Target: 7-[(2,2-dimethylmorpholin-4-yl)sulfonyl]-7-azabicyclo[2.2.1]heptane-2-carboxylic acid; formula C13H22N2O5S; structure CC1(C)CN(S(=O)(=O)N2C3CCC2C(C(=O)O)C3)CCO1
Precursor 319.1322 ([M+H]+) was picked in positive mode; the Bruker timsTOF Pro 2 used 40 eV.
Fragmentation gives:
S (30-100%)	80.050 / 84.082 / 124.076
M (5-30%)	81.071 / 94.066 / 96.081 / 98.097 / 114.092 / 115.100 / 116.108 / 168.103 / 182.118
Collision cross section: 164.9
